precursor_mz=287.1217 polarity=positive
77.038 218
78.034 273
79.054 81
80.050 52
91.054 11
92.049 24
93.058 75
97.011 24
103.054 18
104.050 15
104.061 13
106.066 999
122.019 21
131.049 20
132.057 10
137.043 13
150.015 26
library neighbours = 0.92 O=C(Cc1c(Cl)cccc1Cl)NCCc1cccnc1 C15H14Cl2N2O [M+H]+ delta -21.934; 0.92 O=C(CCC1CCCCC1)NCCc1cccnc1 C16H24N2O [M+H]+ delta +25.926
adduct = [M+H]+
neutral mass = 286.1140
candidate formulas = C16H18N2OS (+1.5 ppm), C13H16F6 (-4.2 ppm), C14H23O2PS (-4.2 ppm), C13H16F2N2O3 (+5.3 ppm), C8H17ClF2N6O (+8.3 ppm); 34 CHNOPSFCl formulas within 10 ppm
formula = C16H18N2OS
precursor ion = C16H19N2OS+
groups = amide, pyridine, thiophene
smiles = Cc1ccc(C2CC2C(=O)NCCc2cccnc2)s1
instrument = Bruker timsTOF Pro 2
collision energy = 60 eV
ccs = 167.2
